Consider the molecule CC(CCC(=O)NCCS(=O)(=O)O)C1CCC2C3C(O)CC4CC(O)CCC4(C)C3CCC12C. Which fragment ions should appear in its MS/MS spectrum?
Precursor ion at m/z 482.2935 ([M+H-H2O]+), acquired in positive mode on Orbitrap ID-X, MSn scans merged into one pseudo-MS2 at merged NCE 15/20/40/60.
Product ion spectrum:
**5 to 30%** 215.179 [C16H23+]	201.163 [C15H21+]	145.101 [C11H13+]	133.101 [C10H13+]	105.070 [C8H9+]
**over 30%** 464.283 [C26H42NO4S+]	126.022 [C2H8NO3S+]	119.086 [C9H11+]	107.086 [C8H11+]	95.086 [C7H11+]	93.070 [C7H9+]	81.070 [C6H9+]
